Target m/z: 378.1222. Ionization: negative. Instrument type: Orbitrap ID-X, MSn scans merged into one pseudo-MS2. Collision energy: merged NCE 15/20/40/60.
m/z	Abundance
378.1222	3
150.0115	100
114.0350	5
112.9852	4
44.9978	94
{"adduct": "[M+HCOO]-", "neutral_mass": "333.1244", "formula": "C17H20ClN3O2", "precursor_ion": "C18H21ClN3O4-", "fragments": "150.0115 C8H5ClN-; 114.0350 C8H4N-", "groups": "amide, benzene ring, indole, piperidine, aryl chloride", "smiles": "NC(=O)C1CCCN(C(=O)CCn2ccc3cc(Cl)ccc32)C1"}
